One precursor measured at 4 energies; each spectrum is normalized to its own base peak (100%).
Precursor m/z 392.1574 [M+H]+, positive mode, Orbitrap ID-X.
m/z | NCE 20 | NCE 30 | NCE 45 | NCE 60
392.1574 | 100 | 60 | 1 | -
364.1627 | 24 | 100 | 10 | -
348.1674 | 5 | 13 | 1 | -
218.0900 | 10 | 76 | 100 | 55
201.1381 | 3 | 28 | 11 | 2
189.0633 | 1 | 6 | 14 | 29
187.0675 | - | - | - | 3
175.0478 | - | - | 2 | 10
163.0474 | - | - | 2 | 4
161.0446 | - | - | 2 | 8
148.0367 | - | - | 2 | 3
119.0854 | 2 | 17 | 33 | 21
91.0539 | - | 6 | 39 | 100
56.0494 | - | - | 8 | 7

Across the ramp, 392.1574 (C20H21F3N3O2+) is the base peak at the low end and 91.0539 (C7H7+) at the high end.
{"fragments": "364.1627 C19H21F3N3O+, 348.1674 C19H21F3N3+, 218.0900 C9H11F3N3+, 201.1381 C13H17N2+, 189.0633 C8H8F3N2+, 119.0854 C9H11+, 91.0539 C7H7+", "formula": "C20H20F3N3O2", "smiles": "c1cccc(C(CC)C(=O)N2CCN(c3ccnc(C(F)(F)F)c3)C(=O)C2)c1"}
